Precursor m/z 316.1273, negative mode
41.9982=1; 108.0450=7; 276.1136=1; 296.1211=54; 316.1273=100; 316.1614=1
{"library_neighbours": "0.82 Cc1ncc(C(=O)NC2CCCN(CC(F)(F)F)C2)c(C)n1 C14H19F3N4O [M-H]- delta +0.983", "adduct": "[M-H]-", "neutral_mass": "317.1351", "candidate_formulas": "C14H18F3N3O2 (-1.7 ppm), C15H22F2NO2P (-3.3 ppm), C7H18F3N9S (-3.8 ppm); 18 CHNOPSFCl formulas within 5 ppm", "formula": "C14H18F3N3O2", "precursor_ion": "C14H17F3N3O2-", "rdbe": "6", "smiles": "Cn1cc(C(=O)NC2CCN(CC(F)(F)F)CC2)ccc1=O", "instrument": "Orbitrap ID-X", "collision_energy": "NCE 20"}
